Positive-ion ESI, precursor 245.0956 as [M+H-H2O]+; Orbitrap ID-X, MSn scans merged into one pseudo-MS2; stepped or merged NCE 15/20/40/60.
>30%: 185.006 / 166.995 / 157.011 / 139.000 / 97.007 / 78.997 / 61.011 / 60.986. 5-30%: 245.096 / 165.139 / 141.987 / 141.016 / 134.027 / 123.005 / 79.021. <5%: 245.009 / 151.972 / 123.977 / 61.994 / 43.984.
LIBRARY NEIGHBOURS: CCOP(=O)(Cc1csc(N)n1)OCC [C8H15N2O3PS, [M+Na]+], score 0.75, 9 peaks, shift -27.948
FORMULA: C10H18N2O4S
FRAGMENTS: 134.027 C4H8NO2S+
SMILES: O=C(O)C1CCC(NS(=O)(=O)N2CCCC2)C1
